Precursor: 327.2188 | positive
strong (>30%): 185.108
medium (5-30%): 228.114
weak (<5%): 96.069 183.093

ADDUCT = [M+H]+
NEUTRAL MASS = 326.2107
FORMULA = C19H26N4O
FRAGMENTS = 228.114 C13H14N3O+, 185.108 C12H13N2+
SMILES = CN(CC1CCC1)C(=O)NC(Cc1nccn1C)c1ccccc1
NAME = 3-(cyclobutylmethyl)-3-methyl-1-[2-(1-methyl-1H-imidazol-2-yl)-1-phenylethyl]urea
INSTRUMENT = Bruker timsTOF Pro 2
COLLISION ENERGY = 40 eV
CCS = 183.6
